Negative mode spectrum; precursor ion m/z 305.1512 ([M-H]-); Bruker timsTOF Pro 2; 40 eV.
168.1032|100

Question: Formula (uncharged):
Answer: C16H22N2O4
Question: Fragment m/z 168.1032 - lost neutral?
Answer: C7H7NO2
Question: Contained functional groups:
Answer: carboxylic acid; amide; pyrrolidine
Question: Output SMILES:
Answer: Cc1noc(C)c1CC(=O)N1C(C(=O)O)CC2CCCCC21
